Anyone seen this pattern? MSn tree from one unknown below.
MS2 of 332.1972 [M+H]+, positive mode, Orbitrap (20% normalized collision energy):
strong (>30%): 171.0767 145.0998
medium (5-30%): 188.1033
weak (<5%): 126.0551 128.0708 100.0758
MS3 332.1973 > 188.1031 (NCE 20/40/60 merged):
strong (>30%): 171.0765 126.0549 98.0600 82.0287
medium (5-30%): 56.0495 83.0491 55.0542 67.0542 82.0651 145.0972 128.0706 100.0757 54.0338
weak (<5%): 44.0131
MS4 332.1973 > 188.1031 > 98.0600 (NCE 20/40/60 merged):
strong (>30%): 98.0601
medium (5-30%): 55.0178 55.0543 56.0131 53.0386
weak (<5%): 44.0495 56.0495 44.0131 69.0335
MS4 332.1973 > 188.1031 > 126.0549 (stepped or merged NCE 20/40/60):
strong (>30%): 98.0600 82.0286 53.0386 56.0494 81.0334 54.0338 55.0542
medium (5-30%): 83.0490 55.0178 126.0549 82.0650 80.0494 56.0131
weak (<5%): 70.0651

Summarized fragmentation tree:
C18H26N3O3+ -(C11H12)-> C7H14N3O3+ -(C2H6N2O2)-> C5H8NO+
C18H26N3O3+ -(C11H12)-> C7H14N3O3+ -(CH6N2O)-> C6H8NO2+
State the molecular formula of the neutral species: C18H25N3O3
Proposed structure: Cc1ccc2c(c1)C(NC(=O)NCC1CCC(C(N)=O)O1)C(C)C2
